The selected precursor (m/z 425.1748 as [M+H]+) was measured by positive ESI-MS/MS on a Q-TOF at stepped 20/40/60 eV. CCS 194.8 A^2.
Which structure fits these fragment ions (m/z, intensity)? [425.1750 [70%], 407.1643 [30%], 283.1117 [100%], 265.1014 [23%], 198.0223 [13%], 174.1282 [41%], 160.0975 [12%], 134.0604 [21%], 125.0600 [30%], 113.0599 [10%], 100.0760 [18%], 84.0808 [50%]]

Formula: C20H28N2O6S
Smiles: O=C(O)CC1(NC(=O)Cc2ccc(S(=O)(=O)N3CCCCC3)cc2)CCOCC1
